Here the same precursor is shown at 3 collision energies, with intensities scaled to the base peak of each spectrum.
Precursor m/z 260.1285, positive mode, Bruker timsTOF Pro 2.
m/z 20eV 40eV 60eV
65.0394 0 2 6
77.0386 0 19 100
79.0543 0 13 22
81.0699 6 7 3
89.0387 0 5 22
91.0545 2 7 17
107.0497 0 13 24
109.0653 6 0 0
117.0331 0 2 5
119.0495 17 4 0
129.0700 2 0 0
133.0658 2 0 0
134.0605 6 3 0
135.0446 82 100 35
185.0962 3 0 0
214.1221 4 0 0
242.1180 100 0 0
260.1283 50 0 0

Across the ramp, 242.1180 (C15H16NO2+) is the base peak at the low end and 77.0386 (C6H5+) at the high end.
State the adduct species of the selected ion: [M+H]+. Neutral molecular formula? C15H17NO3. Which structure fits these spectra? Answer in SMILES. O=C(O)c1cccc(CNC(=O)C2CC2C2CC2)c1.
